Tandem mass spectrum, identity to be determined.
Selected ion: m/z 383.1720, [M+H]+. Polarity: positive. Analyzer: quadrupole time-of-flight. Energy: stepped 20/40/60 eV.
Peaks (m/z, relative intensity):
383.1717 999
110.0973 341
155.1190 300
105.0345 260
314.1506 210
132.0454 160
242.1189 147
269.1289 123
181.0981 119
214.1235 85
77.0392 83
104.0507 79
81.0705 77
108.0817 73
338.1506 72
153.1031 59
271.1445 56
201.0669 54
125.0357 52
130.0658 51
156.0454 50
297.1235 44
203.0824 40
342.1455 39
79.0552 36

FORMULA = C20H22N4O4
SMILES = Cc1noc(-c2ccccc2)c1NC(=O)N1CC(=O)NC(=O)C12CCCCC2
NAME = N-(3-methyl-5-phenyl-1,2-oxazol-4-yl)-3,5-dioxo-1,4-diazaspiro[5.5]undecane-1-carboxamide
